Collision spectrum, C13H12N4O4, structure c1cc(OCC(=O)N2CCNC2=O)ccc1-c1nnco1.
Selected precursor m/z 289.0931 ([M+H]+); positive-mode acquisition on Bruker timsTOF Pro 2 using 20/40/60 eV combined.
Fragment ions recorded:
BIG PEAKS [> 30 %]:
121.0290 127.0506 [C5H7N2O2+] 163.0507 [C8H7N2O2+]
MID-SIZE PEAKS [5–30 %]:
93.0342 [C6H5O+] 99.0556 [C4H7N2O+] 289.0943 [C13H13N4O4+]
SMALL PEAKS [≤ 5 %]:
70.0290 [C3H4NO+] 175.0500 [C9H7N2O2+]
Collision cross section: 169.2
